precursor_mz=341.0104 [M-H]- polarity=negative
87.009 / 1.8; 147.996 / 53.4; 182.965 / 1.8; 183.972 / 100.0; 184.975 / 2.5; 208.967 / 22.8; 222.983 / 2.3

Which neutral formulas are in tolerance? C14H12Cl2N2O4 (+0.8 ppm), C14H8F2O8 (-3.1 ppm), C14H7FN6S2 (+5.6 ppm), C13H8F6O2S (+8.1 ppm); 135 CHNOPSFCl formulas within 10 ppm
Candidate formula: C14H12Cl2N2O4
State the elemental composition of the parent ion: C14H11Cl2N2O4-
What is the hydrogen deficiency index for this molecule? 9
Title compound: 4-(3,5-dichloro-1H-indole-2-carbonyl)morpholine-2-carboxylic acid
In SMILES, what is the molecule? O=C(O)C1CN(C(=O)c2[nH]c3ccc(Cl)cc3c2Cl)CCO1
Instrument: Bruker timsTOF Pro 2
Collision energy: 60 eV
CCS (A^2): 172.4
